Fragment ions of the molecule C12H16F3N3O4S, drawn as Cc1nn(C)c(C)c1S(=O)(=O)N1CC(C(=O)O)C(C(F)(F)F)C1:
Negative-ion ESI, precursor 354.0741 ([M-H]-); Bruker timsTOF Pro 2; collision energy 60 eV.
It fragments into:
strong (>30%): 77.9656 [NO2S-] 109.0770 [C6H9N2-] 173.0391 [C6H9N2O2S-] 200.0503 [C7H10N3O2S-]
medium (5-30%): 78.9731 [HNO2S-] 107.0618 [C6H7N2-] 108.0688 121.0644 172.0312 188.0503 [C6H10N3O2S-]
weak (<5%): 121.0772 184.0186 [C6H6N3O2S-] 184.0306 234.0333
CCS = 164.8
